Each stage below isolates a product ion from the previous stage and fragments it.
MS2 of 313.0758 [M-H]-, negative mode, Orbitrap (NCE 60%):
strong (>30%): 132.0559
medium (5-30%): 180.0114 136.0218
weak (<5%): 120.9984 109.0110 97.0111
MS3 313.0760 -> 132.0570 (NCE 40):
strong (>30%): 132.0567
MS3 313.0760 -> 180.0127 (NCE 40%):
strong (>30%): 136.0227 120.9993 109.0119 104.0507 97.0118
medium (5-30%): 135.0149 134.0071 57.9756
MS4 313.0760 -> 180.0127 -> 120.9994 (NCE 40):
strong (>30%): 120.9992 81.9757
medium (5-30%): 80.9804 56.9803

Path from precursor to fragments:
C15H13N4O2S- -(C8H7NO2S)-> C7H6N3-
C15H13N4O2S- -(C7H7N3)-> C8H6NO2S- -(C2H3O2)-> C6H3NS-
Question: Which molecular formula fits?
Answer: C15H14N4O2S
Question: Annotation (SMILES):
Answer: Cc1ccsc1C(=O)NCC(=O)Nc1nc2ccccc2[nH]1
Question: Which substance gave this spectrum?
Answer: N-(1H-1,3-BENZODIAZOL-2-YL)-2-[(3-METHYLTHIOPHEN-2-YL)FORMAMIDO]ACETAMIDE
